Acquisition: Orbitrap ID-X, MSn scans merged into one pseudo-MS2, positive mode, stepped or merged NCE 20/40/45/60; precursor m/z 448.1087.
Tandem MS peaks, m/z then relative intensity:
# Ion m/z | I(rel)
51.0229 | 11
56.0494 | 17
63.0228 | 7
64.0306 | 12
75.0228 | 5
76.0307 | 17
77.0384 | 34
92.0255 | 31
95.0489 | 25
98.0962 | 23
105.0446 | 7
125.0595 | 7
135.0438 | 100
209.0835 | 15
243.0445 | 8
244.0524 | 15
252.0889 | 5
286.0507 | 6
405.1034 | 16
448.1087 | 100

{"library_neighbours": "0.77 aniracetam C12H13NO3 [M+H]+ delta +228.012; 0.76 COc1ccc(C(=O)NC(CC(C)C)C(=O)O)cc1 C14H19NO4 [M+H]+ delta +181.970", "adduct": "[M+H]+", "formula": "C21H22ClN3O4S", "precursor_ion": "C21H23ClN3O4S+", "smiles": "c1cc(Cl)c(S(=O)(=O)N2CCC(C)CC2)cc1-c1nnc(-c2ccc(OC)cc2)o1", "name": "1-{2-CHLORO-5-[5-(4-METHOXYPHENYL)-1,3,4-OXADIAZOL-2-YL]BENZENESULFONYL}-4-METHYLPIPERIDINE"}
